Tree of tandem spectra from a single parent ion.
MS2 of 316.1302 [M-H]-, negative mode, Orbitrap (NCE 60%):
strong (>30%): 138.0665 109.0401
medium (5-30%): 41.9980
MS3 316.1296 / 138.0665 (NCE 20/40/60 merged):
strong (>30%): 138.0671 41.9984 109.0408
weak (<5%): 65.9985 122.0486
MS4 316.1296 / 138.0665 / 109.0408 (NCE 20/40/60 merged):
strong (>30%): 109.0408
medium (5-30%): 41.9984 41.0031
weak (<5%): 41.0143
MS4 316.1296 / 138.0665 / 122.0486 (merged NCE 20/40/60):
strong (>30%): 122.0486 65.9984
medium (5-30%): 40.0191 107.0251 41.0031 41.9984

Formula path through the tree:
C16H18N3O4-, minus C10H10O3 gives C6H8N3O-, minus CH3N gives C5H5N2O-
C16H18N3O4-, minus C10H10O3 gives C6H8N3O-, minus H2N gives C6H6N2O-
Question: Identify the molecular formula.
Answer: C16H19N3O4
Question: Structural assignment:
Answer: n1c(CNC(=O)Cc2ccc(OC)c(OC)c2)[nH]c(C)cc1=O
